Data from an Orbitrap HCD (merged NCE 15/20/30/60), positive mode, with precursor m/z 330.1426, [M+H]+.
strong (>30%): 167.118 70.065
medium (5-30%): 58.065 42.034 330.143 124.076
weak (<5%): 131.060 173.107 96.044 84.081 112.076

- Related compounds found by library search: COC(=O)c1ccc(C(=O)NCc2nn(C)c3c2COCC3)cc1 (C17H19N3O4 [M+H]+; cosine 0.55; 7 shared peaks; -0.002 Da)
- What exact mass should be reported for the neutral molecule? 329.1351
- Assigned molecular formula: C15H18F3N3O2
- Which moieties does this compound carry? lactam, tertiary amine, pyridine, trifluoromethyl
- Compound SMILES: N1(C)CC(CN2CC(Oc3ccnc(C(F)(F)F)c3)C2)CC1=O
